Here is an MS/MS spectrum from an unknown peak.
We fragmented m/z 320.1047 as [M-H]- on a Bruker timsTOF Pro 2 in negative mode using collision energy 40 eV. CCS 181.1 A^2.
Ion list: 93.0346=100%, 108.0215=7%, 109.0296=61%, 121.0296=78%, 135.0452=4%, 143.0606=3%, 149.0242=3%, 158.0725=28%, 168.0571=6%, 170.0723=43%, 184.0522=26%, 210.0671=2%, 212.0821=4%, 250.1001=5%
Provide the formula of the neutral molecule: C18H15N3O3
Notes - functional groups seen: amide, benzene ring, pyrazole
Structure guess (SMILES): O=C(Nc1cc(-c2ccccc2)n[nH]1)C1COc2ccccc2O1
